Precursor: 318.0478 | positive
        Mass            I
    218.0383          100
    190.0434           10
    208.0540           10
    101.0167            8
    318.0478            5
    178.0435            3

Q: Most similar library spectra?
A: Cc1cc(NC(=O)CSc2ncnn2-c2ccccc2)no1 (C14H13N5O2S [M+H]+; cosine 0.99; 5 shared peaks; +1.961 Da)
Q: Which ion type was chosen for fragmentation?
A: [M+H]+
Q: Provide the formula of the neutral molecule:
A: C13H11N5OS2
Q: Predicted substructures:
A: amide, thioether, benzene ring, thiazole
Q: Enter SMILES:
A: O=C(CSc1ncn(-c2ccccc2)n1)Nc1nccs1
Q: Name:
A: 2-[(1-phenyl-1H-1,2,4-triazol-3-yl)sulfanyl]-N-(1,3-thiazol-2-yl)acetamide
Q: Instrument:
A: Orbitrap ID-X
Q: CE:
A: NCE 20%
